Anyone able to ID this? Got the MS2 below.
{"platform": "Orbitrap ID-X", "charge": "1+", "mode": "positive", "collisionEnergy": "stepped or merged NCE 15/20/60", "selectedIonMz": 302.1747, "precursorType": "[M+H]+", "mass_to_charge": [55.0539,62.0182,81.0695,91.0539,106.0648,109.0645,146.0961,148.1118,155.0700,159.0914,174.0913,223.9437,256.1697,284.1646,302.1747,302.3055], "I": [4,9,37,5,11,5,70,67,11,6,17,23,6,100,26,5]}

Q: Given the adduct [M+H]+, what is the neutral mass? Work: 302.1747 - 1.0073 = 301.1674 Da.
The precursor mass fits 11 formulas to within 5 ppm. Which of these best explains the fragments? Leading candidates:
C18H23NO3 -1.2 ppm, 90%
C9H25FN5O3P -1.6 ppm, 73%
C11H23N7OS -3.5 ppm, 83%
Second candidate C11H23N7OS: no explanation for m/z 155.0700. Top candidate C18H23NO3: C8H11O3+.
Result: C18H23NO3 explains the most MS/MS signal at -1.2 ppm, RDBE 8.
Can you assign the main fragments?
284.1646 C18H22NO2+, loss of water (H2O)
174.0913 C11H12NO+, loss of C7H12O2
148.1118 C10H14N+, loss of C8H10O3
146.0961 C10H12N+, loss of C8H12O3
81.0695 C6H9+, loss of C12H15NO3
Spectrum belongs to 2-(5,6,7,8-tetrahydronaphthalen-2-ylcarbamoyl)cyclohexanecarboxylic acid (C18H23NO3); structure given as O=C(O)C1CCCCC1C(=O)Nc1ccc2c(c1)CCCC2.
